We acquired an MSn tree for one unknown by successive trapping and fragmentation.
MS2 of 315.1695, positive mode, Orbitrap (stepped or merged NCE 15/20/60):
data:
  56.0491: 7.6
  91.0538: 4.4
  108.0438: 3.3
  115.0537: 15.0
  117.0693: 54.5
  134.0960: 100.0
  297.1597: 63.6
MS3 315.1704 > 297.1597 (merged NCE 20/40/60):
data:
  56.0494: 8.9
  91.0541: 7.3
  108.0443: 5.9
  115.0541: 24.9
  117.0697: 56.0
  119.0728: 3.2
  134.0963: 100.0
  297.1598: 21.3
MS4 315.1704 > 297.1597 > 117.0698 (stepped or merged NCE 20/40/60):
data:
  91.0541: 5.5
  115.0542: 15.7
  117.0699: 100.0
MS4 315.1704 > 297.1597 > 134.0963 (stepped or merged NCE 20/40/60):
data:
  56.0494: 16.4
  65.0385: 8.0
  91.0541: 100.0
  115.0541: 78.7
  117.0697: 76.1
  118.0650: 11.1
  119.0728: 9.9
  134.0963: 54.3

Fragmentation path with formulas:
C18H23N2O3+ -(H2O)-> C18H21N2O2+ -(C9H12N2O2)-> C9H9+
C18H23N2O3+ -(H2O)-> C18H21N2O2+ -(C9H9NO2)-> C9H12N+
ADDUCT: [M+H]+
FORMULA: C18H22N2O3
SMILES: CCOc1ccc(NC(=O)NCC(C)(O)c2ccccc2)cc1
